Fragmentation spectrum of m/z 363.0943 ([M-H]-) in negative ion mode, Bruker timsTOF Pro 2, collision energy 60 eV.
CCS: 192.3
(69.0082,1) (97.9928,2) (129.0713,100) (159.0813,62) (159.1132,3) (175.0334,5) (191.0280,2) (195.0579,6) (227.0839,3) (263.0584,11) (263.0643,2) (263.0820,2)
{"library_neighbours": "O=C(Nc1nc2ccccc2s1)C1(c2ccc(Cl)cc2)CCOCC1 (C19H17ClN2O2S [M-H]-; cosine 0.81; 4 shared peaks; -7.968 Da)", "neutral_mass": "364.1012", "candidate_formulas": "C10H23Cl2FN6OS (+0.2 ppm), C18H18ClF5 (-0.4 ppm), C18H21ClN2O2S (+1.0 ppm), C8H19ClF2N8O2S (+2.1 ppm); 129 CHNOPSFCl formulas within 10 ppm", "formula": "C18H21ClN2O2S", "fragments": "195.0579 C11H12ClO-, 175.0334 C9H7N2S-, 159.0813 C11H11O-, 129.0713 C10H9-", "smiles": "CC(C)c1cnc(NC(=O)C2(c3ccc(Cl)cc3)CCOCC2)s1"}
